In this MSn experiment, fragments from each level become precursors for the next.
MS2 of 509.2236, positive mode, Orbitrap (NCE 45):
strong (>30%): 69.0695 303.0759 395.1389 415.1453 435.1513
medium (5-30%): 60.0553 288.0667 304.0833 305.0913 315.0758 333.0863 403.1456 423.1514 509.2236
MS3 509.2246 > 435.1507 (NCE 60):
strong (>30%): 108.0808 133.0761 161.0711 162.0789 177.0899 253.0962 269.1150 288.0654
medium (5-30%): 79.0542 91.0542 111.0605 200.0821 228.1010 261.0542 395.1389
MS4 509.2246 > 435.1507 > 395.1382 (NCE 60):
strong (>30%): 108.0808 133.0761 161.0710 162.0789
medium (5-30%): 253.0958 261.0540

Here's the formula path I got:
C24H32ClF2N6O2+ -(C4H10O)-> C20H22ClF2N6O+ -(F2H2)-> C20H20ClN6O+
Adduct	[M+H]+
Formula	C24H31ClF2N6O2
Class	Organoheterocyclic compounds / Benzimidazoles
Smiles	CC1CN(c2ncc(Cl)c(Nc3ccc4c(c3)n(CCC(C)(C)O)c(=O)n4C)n2)CC(C)C1(F)F
